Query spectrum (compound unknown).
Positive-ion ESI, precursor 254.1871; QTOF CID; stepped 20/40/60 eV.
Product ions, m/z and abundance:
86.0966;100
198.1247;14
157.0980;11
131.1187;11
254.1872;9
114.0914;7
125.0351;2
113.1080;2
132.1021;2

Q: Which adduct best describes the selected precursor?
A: [M+H]+
Q: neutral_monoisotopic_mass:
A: 253.1790
Q: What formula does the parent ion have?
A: C13H24N3O2+
Q: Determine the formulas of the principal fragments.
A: 198.1247 C9H16N3O2+, 131.1187 C6H15N2O+, 114.0914 C6H12NO+, 86.0966 C5H12N+
Q: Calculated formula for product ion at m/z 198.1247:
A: C9H16N3O2+
Q: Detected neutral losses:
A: C4H8 (butene) to 198.1247
Q: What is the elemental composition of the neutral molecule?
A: C13H23N3O2
Q: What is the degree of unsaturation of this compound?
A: 4
Q: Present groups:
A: amide; tertiary amine
Q: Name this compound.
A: N-(3-tert-butyl-1,2-oxazol-5-yl)-2-(diethylamino)acetamide
Q: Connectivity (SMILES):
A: CCN(CC)CC(=O)Nc1cc(C(C)(C)C)no1
